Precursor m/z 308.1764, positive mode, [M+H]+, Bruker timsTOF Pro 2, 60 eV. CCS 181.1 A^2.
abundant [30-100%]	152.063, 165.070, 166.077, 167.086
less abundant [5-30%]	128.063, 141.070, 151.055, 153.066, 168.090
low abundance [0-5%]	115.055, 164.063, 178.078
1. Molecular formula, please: C19H21N3O
2. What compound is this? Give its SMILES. O=C1NCCN1C1CN(Cc2cccc(-c3ccccc3)c2)C1
